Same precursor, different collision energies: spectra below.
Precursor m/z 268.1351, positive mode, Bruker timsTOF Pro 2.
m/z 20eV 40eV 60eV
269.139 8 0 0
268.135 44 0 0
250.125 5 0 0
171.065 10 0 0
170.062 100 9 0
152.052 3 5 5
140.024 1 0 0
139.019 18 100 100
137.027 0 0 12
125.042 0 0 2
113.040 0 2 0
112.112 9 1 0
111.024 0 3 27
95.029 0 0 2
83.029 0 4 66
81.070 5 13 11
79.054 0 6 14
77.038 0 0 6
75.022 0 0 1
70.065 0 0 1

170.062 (C8H9FNO2+) rules the low-energy spectrum, and 139.019 (C7H4FO2+) rules the high-energy one.
1. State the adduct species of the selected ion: [M+H]+
2. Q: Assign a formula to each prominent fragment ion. 170.062 C8H9FNO2+, 139.019 C7H4FO2+, 137.027 C7H4FNO+, 111.024 C6H4FO+, 83.029 C5H4F+, 81.070 C6H9+, 79.054 C6H7+
3. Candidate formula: C14H18FNO3
4. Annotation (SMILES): CN(C(=O)c1ccc(O)cc1F)C1CCC(O)CC1
